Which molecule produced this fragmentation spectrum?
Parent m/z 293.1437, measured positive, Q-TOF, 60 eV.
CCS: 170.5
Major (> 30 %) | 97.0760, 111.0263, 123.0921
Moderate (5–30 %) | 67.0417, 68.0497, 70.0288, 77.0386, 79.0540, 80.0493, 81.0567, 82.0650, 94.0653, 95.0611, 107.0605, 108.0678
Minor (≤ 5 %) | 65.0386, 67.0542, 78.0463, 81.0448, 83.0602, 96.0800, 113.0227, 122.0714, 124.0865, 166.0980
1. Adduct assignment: [M+H]+
2. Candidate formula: C14H20N4OS
3. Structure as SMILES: Cc1ccsc1CNC(=O)NC(C)c1cn(C)nc1C
